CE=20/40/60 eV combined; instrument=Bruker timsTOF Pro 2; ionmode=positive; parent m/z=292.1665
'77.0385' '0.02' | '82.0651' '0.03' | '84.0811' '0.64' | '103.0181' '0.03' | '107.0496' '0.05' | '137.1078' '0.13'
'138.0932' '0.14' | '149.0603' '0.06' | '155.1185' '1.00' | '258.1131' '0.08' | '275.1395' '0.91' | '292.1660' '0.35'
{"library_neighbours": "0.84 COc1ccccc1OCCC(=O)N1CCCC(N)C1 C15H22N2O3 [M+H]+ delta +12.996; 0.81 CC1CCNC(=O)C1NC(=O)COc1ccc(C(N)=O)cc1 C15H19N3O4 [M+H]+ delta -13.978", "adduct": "[M+H]+", "neutral_mass": "291.1583", "formula": "C15H21N3O3", "precursor_ion": "C15H22N3O3+", "groups": "amide, primary amine, benzene ring, piperidine", "name": "4-[3-(3-aminopiperidin-1-yl)-3-oxopropoxy]benzamide", "smiles": "NC(=O)c1ccc(OCCC(=O)N2CCCC(N)C2)cc1"}
